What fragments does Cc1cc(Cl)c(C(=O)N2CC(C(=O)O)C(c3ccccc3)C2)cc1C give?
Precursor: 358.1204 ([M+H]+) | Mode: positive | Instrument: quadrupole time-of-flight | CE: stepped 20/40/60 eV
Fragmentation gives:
DOMINANT (over 30%): 167.0264. INTERMEDIATE (5 to 30%): 358.1204,139.0316,103.0545,77.0385. MINOR (up to 5%): 340.1097.
CCS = 183.2
